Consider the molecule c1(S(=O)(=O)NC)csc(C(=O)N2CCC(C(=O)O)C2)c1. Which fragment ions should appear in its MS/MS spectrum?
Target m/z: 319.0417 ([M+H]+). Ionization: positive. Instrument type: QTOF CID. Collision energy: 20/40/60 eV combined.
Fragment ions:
peaks <- data.frame(mz_array = c(81.9879, 82.9958, 98.0606, 110.9905, 112.0224, 124.0401, 126.9854, 174.9528, 203.9789, 269.9893, 301.0319, 319.0421),
  intensity_array = c(3, 17, 4, 2, 3, 3, 5, 14, 100, 3, 11, 33),
  assignment = c("C4H2S+", "C4H3S+", "C5H8NO+", "C5H3OS+", "C5H6NS+", "C6H6NO2+", NA, "C5H3O3S2+", "C6H6NO3S2+", "C10H8NO4S2+", "C11H13N2O4S2+", "C11H15N2O5S2+"))
